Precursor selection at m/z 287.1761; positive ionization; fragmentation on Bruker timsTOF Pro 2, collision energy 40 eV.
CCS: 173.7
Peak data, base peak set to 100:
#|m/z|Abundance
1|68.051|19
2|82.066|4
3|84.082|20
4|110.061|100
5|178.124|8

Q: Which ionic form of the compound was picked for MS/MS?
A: [M+H]+
Q: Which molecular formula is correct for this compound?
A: C17H22N2O2
Q: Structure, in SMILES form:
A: Cc1noc(C)c1CN1CCC(Oc2ccccc2)CC1
